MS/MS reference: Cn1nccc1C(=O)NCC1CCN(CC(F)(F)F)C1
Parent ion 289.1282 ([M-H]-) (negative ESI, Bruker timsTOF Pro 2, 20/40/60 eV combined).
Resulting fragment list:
135.017 13
138.011 27
139.030 19
249.118 18
289.129 100
